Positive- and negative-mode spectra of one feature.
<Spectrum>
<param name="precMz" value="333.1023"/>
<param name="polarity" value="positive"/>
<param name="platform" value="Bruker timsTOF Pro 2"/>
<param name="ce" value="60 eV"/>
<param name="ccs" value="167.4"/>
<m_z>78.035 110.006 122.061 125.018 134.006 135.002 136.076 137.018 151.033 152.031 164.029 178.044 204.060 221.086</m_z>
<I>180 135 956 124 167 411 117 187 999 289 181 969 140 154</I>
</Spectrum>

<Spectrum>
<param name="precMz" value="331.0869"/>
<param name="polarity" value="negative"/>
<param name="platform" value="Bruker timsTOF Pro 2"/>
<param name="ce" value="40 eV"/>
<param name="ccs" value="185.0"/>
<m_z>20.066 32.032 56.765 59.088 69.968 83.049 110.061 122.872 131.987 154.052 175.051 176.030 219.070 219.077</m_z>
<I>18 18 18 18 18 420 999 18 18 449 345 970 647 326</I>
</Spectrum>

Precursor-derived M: 332.0950 from 333.1023 as [M+H]+, 332.0942 from 331.0869 as [M-H]-.
1. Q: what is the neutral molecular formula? C15H16N4O3S
2. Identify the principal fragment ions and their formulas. from the [M+H]+ precursor, 178.044 C8H8N3S+, 164.029 C7H6N3S+, 137.018 C6H5N2S+, 135.002 C6H3N2S+, 122.061 C7H8NO+
3. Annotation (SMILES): O=C(O)C1CC1C(=O)N1CCN(c2ncnc3sccc23)CC1
